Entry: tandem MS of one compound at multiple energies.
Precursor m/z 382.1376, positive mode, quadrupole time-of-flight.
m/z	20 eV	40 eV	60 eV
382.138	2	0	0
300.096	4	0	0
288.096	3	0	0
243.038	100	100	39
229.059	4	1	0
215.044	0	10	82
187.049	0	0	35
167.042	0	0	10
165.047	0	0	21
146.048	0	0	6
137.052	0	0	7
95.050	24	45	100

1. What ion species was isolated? [M+H]+
2. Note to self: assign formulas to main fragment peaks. 243.038 C10H6F3N2O2+; 215.044 C9H6F3N2O+; 187.049 C8H6F3N2+
3. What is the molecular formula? C18H18F3N3O3
4. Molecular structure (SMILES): CCN(Cc1occc1C)C(=O)c1ccc2[nH]c(=O)n(CC(F)(F)F)c2c1
